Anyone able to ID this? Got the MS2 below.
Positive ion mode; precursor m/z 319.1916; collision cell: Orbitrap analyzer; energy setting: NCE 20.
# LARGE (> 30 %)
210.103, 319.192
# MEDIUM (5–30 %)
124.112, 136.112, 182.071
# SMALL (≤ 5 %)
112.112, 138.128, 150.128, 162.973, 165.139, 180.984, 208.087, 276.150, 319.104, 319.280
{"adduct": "[M+H]+", "formula": "C20H22N4", "smiles": "N#Cc1cc(N2CC(N3CC4CCCC4C3)C2)nc2ccccc12"}
